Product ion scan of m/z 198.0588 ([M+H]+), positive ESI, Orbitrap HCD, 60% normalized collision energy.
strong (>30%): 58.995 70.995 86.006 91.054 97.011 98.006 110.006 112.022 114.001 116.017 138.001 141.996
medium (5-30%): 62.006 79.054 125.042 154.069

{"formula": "C9H11NO2S", "smiles": "O=C(O)c1scnc1C1CCCC1"}
